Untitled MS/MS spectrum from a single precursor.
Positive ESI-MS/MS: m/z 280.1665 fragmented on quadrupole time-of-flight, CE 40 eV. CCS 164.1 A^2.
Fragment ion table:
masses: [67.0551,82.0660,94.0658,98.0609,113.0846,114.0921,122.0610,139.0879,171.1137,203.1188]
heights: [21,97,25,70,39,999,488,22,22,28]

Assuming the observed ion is [M+H]+, M is 280.1665 - 1.0073 = 279.1592 Da.
At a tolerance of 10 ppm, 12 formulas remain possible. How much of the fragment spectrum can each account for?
C11H22FN3O4 -0.8 ppm, 69%
C14H21N3O3 +3.3 ppm, 100%
C9H22ClN7O +6.4 ppm, 69%
C8H22N7O2P +7.0 ppm, 73%
C9H19F2N7O -9.6 ppm, 73%
Result: C14H21N3O3 explains the most MS/MS signal at +3.3 ppm, RDBE 6.
Identify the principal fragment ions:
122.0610 C7H8NO+, loss of C7H14N2O2
114.0921 C6H12NO+, loss of C8H10N2O2
113.0846 C6H11NO+, loss of C8H11N2O2
98.0609 C5H8NO+, loss of C9H14N2O2
82.0660 C5H8N+, loss of C9H14N2O3
Verdict: COCC1(C(N)=O)CCCN1Cc1ncc(C2CC2)o1 (formula C14H21N3O3).
